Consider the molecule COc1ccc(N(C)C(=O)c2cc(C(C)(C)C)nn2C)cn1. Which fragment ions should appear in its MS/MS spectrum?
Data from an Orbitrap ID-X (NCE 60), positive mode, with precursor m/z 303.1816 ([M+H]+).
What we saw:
Peak m/z  int
41.0386  49
57.0698  301
68.0494  106
82.0650  88
96.0443  80
109.0396  325
109.0759  178
122.0712  167
137.0710  999
165.1023  138
178.1342  62
287.1510  53
